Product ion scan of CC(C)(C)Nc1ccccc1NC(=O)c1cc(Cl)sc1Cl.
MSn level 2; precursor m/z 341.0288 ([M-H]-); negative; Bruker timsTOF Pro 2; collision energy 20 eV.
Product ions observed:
|| m/e || Relative || Ion ||
|| 114.9411 || 1.00 || C4ClS- ||
|| 133.0400 || 0.17 || C7H5N2O- ||
|| 133.0436 || 0.03 ||  ||
|| 150.9175 || 0.06 || C4HCl2S- ||
|| 189.1039 || 0.53 || C11H13N2O- ||
|| 341.0281 || 0.61 || C15H15Cl2N2OS- ||
